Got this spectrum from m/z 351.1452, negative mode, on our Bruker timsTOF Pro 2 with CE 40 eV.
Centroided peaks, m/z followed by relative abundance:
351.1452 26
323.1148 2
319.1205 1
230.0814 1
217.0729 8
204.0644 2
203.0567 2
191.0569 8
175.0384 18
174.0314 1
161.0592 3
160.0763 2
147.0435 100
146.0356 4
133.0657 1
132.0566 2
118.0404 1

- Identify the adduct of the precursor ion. [M-H]-
- Which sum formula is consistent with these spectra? C19H20N4O3
- Inferred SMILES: COc1ccccc1C1CCCN1C(=O)c1cnc2c(cnn2C)c1O
